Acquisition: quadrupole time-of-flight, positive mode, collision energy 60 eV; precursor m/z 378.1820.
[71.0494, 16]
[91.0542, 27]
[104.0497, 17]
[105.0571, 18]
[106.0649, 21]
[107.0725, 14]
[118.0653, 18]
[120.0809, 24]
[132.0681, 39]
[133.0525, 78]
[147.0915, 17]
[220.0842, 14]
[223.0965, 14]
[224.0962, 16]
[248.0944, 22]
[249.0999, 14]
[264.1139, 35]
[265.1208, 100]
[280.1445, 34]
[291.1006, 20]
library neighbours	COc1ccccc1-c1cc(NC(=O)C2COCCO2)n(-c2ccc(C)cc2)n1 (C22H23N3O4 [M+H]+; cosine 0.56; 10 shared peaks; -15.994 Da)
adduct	[M+H]+
candidate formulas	C22H23N3O3 (+2.1 ppm), C21H28ClNO3 (-2.8 ppm), C13H26F3N3O6 (-7.0 ppm); 73 CHNOPSFCl formulas within 10 ppm
formula	C22H23N3O3
smiles	COc1ccccc1-c1cc(NC(=O)C2CCCO2)n(-c2ccc(C)cc2)n1
